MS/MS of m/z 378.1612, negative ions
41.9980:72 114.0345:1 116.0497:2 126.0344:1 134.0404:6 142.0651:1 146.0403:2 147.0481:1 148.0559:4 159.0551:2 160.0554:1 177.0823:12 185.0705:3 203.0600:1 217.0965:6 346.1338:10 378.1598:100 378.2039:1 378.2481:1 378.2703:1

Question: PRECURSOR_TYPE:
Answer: [M-H]-
Question: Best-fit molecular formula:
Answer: C22H22FN3O2
Question: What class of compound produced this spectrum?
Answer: Organoheterocyclic compounds > Indoles and derivatives > Indolecarboxylic acids and derivatives
Question: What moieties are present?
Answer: amide; methoxy; benzene ring; indole; aryl fluoride
Question: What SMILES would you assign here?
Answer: COCCn1cc(C(=O)NCCc2c[nH]c3ccc(F)cc23)c2ccccc21
Question: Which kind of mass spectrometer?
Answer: Orbitrap ID-X, MSn scans merged into one pseudo-MS2
Question: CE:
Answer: merged NCE 20/40/45/60
